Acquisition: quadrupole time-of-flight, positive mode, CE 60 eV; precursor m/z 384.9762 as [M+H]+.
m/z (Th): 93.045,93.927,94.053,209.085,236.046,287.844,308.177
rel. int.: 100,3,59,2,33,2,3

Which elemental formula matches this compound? C13H10BrFN4O2S. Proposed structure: CN(Cc1cnccn1)S(=O)(=O)c1cc(Br)c(C#N)cc1F.
